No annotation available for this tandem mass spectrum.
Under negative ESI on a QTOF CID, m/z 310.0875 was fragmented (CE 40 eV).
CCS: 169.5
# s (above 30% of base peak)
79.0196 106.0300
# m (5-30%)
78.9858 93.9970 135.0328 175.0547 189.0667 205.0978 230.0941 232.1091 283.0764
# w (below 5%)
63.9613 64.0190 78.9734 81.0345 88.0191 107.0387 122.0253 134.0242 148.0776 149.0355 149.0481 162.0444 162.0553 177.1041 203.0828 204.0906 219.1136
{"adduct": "[M-H]-", "formula": "C13H17N3O4S", "smiles": "Cc1oc(C#N)cc1C(=O)NCC1CCN(S(C)(=O)=O)C1", "name": "5-cyano-N-[(1-methanesulfonylpyrrolidin-3-yl)methyl]-2-methylfuran-3-carboxamide"}
